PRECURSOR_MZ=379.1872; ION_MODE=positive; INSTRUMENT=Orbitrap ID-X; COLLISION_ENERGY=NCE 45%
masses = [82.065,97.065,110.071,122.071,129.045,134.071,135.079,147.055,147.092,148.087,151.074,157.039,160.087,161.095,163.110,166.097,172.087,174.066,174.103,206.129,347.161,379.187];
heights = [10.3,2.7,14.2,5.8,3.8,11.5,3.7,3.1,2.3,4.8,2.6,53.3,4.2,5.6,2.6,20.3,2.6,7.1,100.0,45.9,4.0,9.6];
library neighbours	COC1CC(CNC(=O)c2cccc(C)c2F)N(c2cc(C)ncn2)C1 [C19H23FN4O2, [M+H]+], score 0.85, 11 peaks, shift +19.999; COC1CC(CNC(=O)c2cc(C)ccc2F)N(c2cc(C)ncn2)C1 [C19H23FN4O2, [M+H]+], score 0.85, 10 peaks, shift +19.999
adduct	[M+H]+
neutral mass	378.1804
candidate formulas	C10H28F2N8OS2 (+1.0 ppm), C20H22N6O2 (-1.3 ppm), C17H23FN6O3 (-4.3 ppm); 45 CHNOPSFCl formulas within 5 ppm
formula	C20H22N6O2
smiles	COC1CC(CNC(=O)c2cnc3cnccc3c2)N(c2cc(C)ncn2)C1
